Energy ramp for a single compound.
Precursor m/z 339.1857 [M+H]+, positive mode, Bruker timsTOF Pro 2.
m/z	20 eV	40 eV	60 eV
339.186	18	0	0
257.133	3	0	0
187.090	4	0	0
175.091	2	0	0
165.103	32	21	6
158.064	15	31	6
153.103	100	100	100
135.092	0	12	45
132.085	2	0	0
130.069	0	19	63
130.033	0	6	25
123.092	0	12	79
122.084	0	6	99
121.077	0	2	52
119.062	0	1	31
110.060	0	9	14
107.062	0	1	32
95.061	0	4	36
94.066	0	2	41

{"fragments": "165.103 C9H13N2O+, 158.064 C7H12NOS+, 153.103 C8H13N2O+, 135.092 C8H11N2+, 130.069 C6H12NS+, 130.033 C5H8NOS+, 123.092 C7H11N2+, 122.084 C7H10N2+", "formula": "C16H26N4O2S", "smiles": "C1CC(CNC(=O)N2CCC(SC)CC2)C(c2ccnn2C)O1"}
